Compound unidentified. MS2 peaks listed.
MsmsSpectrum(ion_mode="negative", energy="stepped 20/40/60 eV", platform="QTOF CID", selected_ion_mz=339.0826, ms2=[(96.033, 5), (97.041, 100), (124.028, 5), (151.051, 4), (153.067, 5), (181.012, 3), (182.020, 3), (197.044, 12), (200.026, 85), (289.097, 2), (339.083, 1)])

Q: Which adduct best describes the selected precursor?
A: [M-H]-
Q: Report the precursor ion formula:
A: C15H16FN2O4S-
Q: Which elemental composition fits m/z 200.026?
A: C7H8N2O3S-
Q: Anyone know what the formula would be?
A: C15H17FN2O4S
Q: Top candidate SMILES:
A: COc1ccc(CS(=O)C(C)C(=O)Nc2cc(C)no2)cc1F
